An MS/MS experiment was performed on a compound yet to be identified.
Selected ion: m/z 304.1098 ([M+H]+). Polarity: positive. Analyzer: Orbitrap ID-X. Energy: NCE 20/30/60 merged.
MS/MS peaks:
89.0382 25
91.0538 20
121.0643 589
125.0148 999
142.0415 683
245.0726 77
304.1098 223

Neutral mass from [M+H]+: 304.1098 - 1.0073 = 303.1025 Da.
With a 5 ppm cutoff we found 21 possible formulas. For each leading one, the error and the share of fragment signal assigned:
C17H18ClNO2 -0.3 ppm, 100%
C16H18NO3P +0.3 ppm, 100%
C12H15F2N3O4 -1.8 ppm, 100%
C15H14FN3O3 +2.0 ppm, 100%
Fragments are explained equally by C17H18ClNO2 and C16H18NO3P; identified formula C17H18ClNO2 (-0.3 ppm, RDBE 9).
Annotated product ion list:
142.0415 C7H9ClN+, loss of C10H10O2
125.0148 C7H6Cl+, loss of C10H13NO2; chlorobenzyl
121.0643 C8H9O+, loss of C9H10ClNO; methoxybenzyl
The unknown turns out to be N-(2-chlorobenzyl)-3-(4-methoxyphenyl)propanamide; its formula is C17H18ClNO2 and its SMILES is COc1ccc(CCC(=O)NCc2ccccc2Cl)cc1.
Predicted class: Phenol ethers
